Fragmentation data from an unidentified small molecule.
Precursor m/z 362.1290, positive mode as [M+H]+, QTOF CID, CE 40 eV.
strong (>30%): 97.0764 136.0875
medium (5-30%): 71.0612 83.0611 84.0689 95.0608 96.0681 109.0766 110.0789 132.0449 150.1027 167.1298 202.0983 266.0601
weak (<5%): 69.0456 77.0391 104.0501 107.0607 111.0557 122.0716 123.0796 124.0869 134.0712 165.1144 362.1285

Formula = C16H19N5O3S
Smiles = Cn1ccnc1C1CNCCN1S(=O)(=O)Cc1noc2ccccc12
